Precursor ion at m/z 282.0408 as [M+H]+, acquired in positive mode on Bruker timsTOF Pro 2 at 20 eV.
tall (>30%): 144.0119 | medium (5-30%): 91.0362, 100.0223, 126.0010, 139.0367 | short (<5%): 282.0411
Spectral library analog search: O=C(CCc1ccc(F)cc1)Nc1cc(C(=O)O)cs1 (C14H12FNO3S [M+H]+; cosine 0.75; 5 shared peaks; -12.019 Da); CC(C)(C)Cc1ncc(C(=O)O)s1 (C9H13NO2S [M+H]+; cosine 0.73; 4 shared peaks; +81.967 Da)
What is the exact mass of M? 281.0333
Candidate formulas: C10H10F3NO3S (+0.6 ppm), C16H11NS2 (+0.8 ppm), C10H7F4NO4 (+8.6 ppm); 45 CHNOPSFCl formulas within 10 ppm
Give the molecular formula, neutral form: C10H10F3NO3S
Fragment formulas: 144.0119 C5H6NO2S+, 139.0367 C5H6F3O+, 126.0010 C5H4NOS+, 91.0362 C4H5F2+
Which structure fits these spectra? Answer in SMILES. CC(CC(=O)Nc1cc(C(=O)O)cs1)C(F)(F)F
Compound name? 5-(4,4,4-trifluoro-3-methylbutanamido)thiophene-3-carboxylic acid
